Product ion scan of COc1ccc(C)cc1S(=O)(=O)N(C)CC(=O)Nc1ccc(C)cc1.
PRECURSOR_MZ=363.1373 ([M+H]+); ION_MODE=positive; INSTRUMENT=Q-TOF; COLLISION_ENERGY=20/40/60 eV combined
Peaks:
- short (≤ 5 %): 109.065
- medium (5–30 %): 77.039 93.071 121.065 137.060
- tall (> 30 %): 91.055 185.027 228.070
CCS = 186.6
